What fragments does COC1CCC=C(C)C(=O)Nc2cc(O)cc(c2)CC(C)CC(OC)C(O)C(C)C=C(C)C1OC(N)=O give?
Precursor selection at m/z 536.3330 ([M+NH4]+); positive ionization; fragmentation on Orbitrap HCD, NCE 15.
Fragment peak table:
188.107	4
189.128	45
220.134	4
330.207	5
376.228	10
394.239	8	C25H32NO3+
398.277	5
408.254	100	C26H34NO3+
426.264	76	C26H36NO4+
458.298	37
